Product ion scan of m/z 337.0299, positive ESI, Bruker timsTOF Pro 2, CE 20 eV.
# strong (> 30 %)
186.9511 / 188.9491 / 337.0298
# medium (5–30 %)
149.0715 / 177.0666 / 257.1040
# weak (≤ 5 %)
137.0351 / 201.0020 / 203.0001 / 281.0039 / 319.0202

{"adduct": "[M+H]+", "formula": "C13H13BrN4O2", "fragments": "257.1040 C13H13N4O2+; 186.9511 C5H4BrN2O+; 177.0666 C9H9N2O2+; 149.0715 C8H9N2O+", "neutral_losses": "BrH (hydrogen bromide) to 257.1040", "groups": "amide; pyridine; pyrazole; aryl bromide", "smiles": "CC1CN(C(=O)c2c(Br)cnn2C)c2cccnc2O1"}
